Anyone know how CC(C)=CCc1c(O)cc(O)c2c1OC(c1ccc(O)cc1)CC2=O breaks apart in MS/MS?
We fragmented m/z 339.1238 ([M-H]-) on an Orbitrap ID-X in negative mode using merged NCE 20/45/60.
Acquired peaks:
"63.023","3"|"65.003","6"|"93.034","4"|"109.065","4"|"119.049","49"|"133.065","18"|"136.016","2"|"151.076","7"|
"175.075","8"|"176.010","6"|"219.065","37"|"233.081","3"|"245.081","2"|"339.123","100"
